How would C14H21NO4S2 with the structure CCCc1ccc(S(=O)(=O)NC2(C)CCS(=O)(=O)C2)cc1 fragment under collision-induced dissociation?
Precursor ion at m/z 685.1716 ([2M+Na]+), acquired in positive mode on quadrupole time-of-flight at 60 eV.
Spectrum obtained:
strong (>30%): 354.0813 [C14H21NNaO4S2+]
medium (5-30%): 119.0865 [C9H11+]
weak (<5%): 133.0326 [C5H9O2S+]
CCS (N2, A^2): 260.4
